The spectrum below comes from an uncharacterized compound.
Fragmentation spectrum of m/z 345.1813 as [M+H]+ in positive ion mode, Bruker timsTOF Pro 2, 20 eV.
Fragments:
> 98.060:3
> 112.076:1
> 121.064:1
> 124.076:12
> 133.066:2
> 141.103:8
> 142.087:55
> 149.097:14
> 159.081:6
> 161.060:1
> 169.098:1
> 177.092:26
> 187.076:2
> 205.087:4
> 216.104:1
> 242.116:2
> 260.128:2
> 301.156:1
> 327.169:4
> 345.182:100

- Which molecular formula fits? C19H24N2O4
- Write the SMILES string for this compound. COc1ccc(C2(C(=O)N3CC(N4CCCC4=O)C3)CC(O)C2)cc1
